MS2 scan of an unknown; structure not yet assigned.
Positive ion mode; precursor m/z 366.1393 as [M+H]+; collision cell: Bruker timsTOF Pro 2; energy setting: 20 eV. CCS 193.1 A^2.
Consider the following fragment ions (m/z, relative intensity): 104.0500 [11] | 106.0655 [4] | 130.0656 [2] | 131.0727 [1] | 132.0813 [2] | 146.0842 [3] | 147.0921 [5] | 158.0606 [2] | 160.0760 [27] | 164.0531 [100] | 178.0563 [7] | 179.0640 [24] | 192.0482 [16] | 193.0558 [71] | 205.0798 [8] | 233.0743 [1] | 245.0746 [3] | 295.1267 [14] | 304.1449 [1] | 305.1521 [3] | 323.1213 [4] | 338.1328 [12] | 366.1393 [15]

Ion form [M+H]+; neutral M computed as 366.1393 - 1.0073 = 365.1320.
Tolerance 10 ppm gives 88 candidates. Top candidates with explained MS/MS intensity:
C16H20FN5O2S -0.4 ppm, 95%
C17H24N3O2PS -1.8 ppm, 95%
C19H19N5OS +2.7 ppm, 100%
C13H21F2N5O3S -3.5 ppm, 93%
We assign C19H19N5OS, which fits the MS/MS peaks best (+2.7 ppm; RDBE = 13).
Annotated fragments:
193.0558 C8H9N4S+, loss of C11H11NO
192.0482 C10H10NOS+, loss of C9H10N4
164.0531 C9H10NS+, loss of C10H10N4O
160.0760 C10H10NO+, loss of C9H10N4S
106.0655 C7H8N+, loss of C12H12N4OS
104.0500 C7H6N+, loss of C12H14N4OS
Possible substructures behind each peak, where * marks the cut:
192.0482 *SC1CCN(c2ccccc2)C1=O
160.0760 *C1CCN(c2ccccc2)C1=O
106.0655 *CN(*)c1ccccc1
104.0500 *CN(*)c1ccccc1
Output: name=3-{[1-(3,5-dimethylphenyl)-1H-1,2,3,4-tetrazol-5-yl]sulfanyl}-1-phenylpyrrolidin-2-one; formula=C19H19N5OS; smiles=c1ccccc1N1CCC(Sc2nnnn2-c2cc(C)cc(C)c2)C1=O
